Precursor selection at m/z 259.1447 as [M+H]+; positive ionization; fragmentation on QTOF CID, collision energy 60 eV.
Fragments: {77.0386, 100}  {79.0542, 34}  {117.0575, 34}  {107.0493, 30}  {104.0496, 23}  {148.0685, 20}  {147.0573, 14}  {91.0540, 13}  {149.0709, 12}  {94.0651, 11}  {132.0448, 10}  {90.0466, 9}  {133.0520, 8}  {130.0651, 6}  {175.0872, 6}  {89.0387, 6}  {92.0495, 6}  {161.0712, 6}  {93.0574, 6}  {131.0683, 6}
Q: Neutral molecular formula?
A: C15H18N2O2
Q: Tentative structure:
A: Cc1cccc2nc(N3CCOCC4(CC4)C3)oc12
